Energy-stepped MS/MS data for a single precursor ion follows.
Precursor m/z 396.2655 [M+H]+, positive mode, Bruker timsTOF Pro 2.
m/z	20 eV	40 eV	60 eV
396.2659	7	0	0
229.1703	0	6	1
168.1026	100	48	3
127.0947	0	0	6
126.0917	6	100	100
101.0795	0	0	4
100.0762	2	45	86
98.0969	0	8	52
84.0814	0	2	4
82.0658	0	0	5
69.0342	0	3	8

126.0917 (C7H12NO+) becomes the base peak at high energy, while 168.1026 (C9H14NO2+) holds that role at low energy.
What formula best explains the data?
C24H33N3O2
2D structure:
CCc1cccc2c(C3CCN(C(=O)CC(C)N4CCCCC4=O)CC3)c[nH]c12
